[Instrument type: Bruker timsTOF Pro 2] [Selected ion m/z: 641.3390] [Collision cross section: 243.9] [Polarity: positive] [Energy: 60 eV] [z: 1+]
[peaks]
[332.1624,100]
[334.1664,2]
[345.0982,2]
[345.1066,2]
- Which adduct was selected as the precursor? [2M+Na]+
- Which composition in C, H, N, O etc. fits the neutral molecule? C17H24FNO3
